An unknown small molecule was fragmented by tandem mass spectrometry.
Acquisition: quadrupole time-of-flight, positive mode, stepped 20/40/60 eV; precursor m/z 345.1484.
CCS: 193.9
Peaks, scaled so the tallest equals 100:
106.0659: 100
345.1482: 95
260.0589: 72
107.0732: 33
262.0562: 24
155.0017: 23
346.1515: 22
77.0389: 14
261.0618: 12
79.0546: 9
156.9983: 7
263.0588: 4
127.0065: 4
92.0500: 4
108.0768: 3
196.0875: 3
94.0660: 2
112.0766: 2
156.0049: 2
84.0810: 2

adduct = [M+H]+
formula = C18H21ClN4O
groups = amide; aniline nitrogen; pyridine; piperidine; aryl chloride
smiles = c1cc(C)ncc1CNc1ncc(C(=O)N2CCCCC2)cc1Cl
